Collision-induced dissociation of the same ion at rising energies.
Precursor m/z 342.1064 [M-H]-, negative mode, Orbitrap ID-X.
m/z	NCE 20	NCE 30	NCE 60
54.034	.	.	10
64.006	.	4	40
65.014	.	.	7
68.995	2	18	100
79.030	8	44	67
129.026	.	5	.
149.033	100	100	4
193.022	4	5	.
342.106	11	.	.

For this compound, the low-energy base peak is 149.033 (C5H4F3N2-) and the high-energy base peak is 68.995 (CF3-).
1. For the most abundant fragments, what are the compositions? 149.033 C5H4F3N2-, 79.030 C4H3N2-, 68.995 CF3-
2. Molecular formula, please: C15H16F3N3O3
3. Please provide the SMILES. COc1ccc(CNC(=O)c2cc(C(F)(F)F)nn2C)c(OC)c1
4. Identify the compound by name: N-[(2,4-dimethoxyphenyl)methyl]-1-methyl-3-(trifluoromethyl)-1H-pyrazole-5-carboxamide
